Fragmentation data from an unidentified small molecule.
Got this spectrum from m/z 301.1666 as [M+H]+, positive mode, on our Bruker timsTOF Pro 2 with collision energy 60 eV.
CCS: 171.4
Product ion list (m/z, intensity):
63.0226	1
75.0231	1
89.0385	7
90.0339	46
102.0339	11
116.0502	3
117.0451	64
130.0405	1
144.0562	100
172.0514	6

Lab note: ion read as [M+H]+, so M = 301.1666 - 1.0073 = 300.1593 Da.
Considering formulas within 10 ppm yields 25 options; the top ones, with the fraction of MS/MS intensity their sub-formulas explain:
C9H20N10S 0.0 ppm, 58%
C16H20N4O2 +2.3 ppm, 100%
C14H25N2O3P -3.2 ppm, 68%
C11H18F2N8 -9.7 ppm, 55%
In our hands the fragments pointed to C16H20N4O2: +2.3 ppm, RDBE 9.
Fragment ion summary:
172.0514 C9H6N3O+, loss of C7H15NO
144.0562 C8H6N3+, loss of C8H15NO2
102.0339 C7H4N+, loss of C9H17N3O2
90.0339 C6H4N+, loss of C10H17N3O2
89.0385 C7H5+, loss of C9H16N4O2
Fragment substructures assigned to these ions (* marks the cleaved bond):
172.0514 *C(=O)c1cccc(-c2ncn[nH]2)c1
144.0562 *c1cccc(-c2ncn[nH]2)c1
Output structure COC1CN(C(=O)c2cccc(-c3ncn[nH]3)c2)CCC1C, formula C16H20N4O2.
